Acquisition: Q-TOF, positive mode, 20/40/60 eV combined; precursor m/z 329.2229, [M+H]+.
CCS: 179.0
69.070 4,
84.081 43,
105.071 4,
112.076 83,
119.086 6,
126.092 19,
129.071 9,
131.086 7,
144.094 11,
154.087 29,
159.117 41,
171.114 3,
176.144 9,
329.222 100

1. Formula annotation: C20H28N2O2
2. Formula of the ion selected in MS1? C20H29N2O2+
3. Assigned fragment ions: 159.117 C12H15+, 112.076 C6H10NO+, 84.081 C5H10N+
4. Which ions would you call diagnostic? 84.081 = tetrahydropyridinium (piperidine type)
5. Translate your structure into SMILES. CC(=O)N1CCCC(C(=O)N2CCCC2c2ccc(C)c(C)c2)C1
